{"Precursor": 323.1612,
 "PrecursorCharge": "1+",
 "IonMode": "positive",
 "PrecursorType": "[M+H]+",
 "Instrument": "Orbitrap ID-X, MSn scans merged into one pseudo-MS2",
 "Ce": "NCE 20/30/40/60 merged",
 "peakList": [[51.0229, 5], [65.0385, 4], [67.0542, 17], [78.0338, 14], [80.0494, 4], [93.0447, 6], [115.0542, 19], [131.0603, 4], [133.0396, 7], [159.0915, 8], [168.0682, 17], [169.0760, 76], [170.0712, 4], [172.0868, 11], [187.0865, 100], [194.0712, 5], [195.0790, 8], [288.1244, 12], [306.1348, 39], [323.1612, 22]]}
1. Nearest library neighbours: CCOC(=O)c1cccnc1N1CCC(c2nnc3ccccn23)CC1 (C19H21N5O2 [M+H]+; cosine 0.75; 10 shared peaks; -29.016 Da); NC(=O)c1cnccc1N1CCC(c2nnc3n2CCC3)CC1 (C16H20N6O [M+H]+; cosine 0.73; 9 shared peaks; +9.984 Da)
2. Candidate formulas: C9H19F5N6O (-0.4 ppm), C17H18N6O (-0.9 ppm), C14H27FN2OS2 (-3.0 ppm); 18 CHNOPSFCl formulas within 5 ppm
3. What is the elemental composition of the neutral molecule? C17H18N6O
4. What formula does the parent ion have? C17H19N6O+
5. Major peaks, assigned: 306.1348 C17H16N5O+; 187.0865 C11H11N2O+; 169.0760 C11H9N2+; 168.0682 C11H8N2+; 67.0542 C5H7+
6. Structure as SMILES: NC(=O)c1cnccc1N1CCC(c2nnc3ccccn23)CC1
7. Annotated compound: 4-(4-{[1,2,4]triazolo[4,3-a]pyridin-3-yl}piperidin-1-yl)pyridine-3-carboxamide
